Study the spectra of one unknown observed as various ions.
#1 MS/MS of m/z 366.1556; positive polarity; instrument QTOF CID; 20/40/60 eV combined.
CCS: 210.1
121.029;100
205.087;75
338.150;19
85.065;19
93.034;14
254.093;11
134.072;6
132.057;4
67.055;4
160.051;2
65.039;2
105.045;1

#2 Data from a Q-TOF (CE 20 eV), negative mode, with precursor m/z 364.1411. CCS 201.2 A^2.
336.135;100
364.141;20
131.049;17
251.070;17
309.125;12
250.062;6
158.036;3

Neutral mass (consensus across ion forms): 365.1483 from 366.1556 as [M+H]+, 365.1484 from 364.1411 as [M-H]-
formula	C19H19N5O3
fragments	from the [M-H]- precursor, 251.070 C16H11O3-; 131.049 C9H7O-
smiles	O=C(Nc1ccc(-n2cnnn2)cc1)c1ccc(OCC2CCCO2)cc1
